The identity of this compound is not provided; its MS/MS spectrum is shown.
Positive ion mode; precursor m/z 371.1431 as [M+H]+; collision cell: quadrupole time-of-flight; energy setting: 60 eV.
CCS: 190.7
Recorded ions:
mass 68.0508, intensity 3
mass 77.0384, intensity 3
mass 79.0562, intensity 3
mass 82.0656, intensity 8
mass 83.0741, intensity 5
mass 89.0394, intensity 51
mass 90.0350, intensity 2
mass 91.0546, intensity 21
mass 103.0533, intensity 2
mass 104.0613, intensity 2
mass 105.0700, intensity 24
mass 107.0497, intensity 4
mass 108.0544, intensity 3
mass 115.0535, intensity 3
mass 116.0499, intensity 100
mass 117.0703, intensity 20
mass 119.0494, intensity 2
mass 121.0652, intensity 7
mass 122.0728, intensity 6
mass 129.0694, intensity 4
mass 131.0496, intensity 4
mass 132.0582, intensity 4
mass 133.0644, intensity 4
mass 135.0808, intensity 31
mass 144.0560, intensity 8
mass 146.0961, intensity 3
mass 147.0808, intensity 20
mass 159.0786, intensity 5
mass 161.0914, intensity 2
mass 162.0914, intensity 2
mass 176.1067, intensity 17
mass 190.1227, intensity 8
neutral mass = 370.1351
precursor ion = C20H23N2O3S+
fragments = 135.0808 C9H11O+, 116.0499 C8H6N+, 89.0394 C7H5+
diagnostic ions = 91.0546 = benzyl/tropylium
formula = C20H22N2O3S
rdbe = 11
groups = methoxy; nitrile; sulfonamide; benzene ring; piperidine
name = 4-{[4-(3-methoxyphenyl)piperidin-1-yl]sulfonyl}-3-methylbenzonitrile
smiles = COc1cccc(C2CCN(S(=O)(=O)c3ccc(C#N)cc3C)CC2)c1
